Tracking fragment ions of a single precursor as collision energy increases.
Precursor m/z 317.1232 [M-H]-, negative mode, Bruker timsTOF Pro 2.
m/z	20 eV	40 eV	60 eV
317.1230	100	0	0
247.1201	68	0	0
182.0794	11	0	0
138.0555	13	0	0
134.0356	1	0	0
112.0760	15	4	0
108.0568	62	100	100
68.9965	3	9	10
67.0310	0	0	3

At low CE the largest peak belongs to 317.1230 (C13H16F3N4O2-); by high CE, 108.0568 (C5H6N3-) is largest.
- Fragment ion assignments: 247.1201 C12H15N4O2-; 182.0794 C7H11F3NO-; 138.0555 C7H8NO2-; 112.0760 C6H10NO-; 108.0568 C5H6N3-
- Assigned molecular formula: C13H17F3N4O2
- Resolved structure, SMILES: Cc1nccc(NC(=O)N2CCCC(O)(C(F)(F)F)CC2)n1
